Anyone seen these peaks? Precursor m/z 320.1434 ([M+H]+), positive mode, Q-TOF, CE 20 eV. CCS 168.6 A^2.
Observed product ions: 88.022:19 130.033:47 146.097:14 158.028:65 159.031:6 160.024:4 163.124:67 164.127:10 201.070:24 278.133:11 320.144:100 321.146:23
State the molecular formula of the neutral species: C16H21N3O2S. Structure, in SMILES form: CC(=O)N1CSCC1C(=O)N1CCN(C)c2ccccc2C1. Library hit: 1-[4-(1-methyl-2,3,4,5-tetrahydro-1H-1,4-benzodiazepine-4-carbonyl)-1,3-thiazolidin-3-yl]ethan-1-one.
